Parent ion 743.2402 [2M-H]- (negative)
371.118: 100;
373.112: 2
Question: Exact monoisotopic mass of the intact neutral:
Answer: 372.1256
Question: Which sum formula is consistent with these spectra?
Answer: C18H20N4O3S
Question: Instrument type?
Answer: Bruker timsTOF Pro 2
Question: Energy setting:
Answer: 20 eV
Question: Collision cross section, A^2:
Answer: 256.0
